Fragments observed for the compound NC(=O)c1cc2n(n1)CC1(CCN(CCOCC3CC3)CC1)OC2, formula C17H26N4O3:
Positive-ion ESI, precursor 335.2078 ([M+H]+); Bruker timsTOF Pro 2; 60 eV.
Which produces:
77.0393 16 C6H5+
79.0188 22 C5H3O+
91.0554 15 C7H7+
107.0247 11 C5H3N2O+
107.0611 21 C6H7N2+
112.0770 17 C6H10NO+
126.0929 45 C7H12NO+
135.0925 12 C8H11N2+
147.0929 100 C9H11N2+
158.1188 14 C8H16NO2+
161.0714 11 C9H9N2O+
264.1348 17 C13H18N3O3+
CCS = 189.2
